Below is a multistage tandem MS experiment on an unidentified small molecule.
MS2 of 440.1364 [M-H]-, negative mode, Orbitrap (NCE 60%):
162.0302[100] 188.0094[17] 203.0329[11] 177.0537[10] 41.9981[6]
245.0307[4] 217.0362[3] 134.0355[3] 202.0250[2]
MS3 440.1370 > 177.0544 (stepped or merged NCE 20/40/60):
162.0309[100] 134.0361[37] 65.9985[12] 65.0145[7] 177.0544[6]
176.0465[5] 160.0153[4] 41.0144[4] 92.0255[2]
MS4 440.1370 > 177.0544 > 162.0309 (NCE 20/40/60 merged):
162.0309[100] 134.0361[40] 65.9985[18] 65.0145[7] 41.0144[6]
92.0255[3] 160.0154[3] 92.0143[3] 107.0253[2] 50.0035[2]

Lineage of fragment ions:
C21H19FN5O5- -(C13H12FN2O3)-> C8H7N3O2- -(CH3)-> C7H4N3O2-
Q: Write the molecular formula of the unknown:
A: C21H20FN5O5
Q: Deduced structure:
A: COc1cc2nc(NC(=O)CN3C(=O)NC(C)(c4ccc(F)cc4)C3=O)[nH]c2cc1OC
